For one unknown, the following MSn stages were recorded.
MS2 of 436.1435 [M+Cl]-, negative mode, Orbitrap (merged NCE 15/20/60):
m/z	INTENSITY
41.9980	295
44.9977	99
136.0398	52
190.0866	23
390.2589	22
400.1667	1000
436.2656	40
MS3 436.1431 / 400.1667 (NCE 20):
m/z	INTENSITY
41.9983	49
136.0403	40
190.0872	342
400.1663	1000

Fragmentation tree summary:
C24H23ClN3O3-, minus ClH gives C24H22N3O3-
formula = C24H23N3O3
smiles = O=C(Nc1ccc(CNC(=O)c2ccccc2OCC2CC2)cc1)c1ccncc1
